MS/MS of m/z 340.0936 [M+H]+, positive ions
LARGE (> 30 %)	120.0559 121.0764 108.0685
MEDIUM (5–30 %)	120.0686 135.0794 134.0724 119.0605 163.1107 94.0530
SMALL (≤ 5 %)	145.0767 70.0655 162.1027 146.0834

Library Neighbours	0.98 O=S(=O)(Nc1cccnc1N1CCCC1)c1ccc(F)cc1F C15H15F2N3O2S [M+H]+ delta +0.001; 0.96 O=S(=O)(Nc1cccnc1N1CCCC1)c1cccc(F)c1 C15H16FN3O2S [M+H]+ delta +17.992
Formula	C15H15F2N3O2S
Diagnostic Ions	70.0655 = pyrrolinium (proline/pyrrolidine immonium)
Groups	sulfonamide; benzene ring; pyridine; pyrrolidine; aryl fluoride
Smiles	O=S(=O)(Nc1cccnc1N1CCCC1)c1cc(F)ccc1F
Name	2,5-difluoro-N-[2-(pyrrolidin-1-yl)pyridin-3-yl]benzene-1-sulfonamide
Instrument	Bruker timsTOF Pro 2
Collision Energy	40 eV
Ccs	169.5
